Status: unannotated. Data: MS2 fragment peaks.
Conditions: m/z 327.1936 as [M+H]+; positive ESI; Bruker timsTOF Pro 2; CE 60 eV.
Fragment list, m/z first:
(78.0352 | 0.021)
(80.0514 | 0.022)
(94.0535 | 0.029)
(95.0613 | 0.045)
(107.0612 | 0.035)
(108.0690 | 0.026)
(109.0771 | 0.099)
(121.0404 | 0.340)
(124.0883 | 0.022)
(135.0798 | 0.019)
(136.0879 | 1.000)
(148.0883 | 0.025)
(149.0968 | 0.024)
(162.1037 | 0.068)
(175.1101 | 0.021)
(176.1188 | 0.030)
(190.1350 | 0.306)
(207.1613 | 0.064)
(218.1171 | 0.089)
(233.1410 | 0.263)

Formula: C17H22N6O
Groups: aniline nitrogen, urea, pyridine, piperidine, pyrimidine
Smiles: CCc1cc(N2CCC(NC(=O)Nc3cccnc3)CC2)ncn1
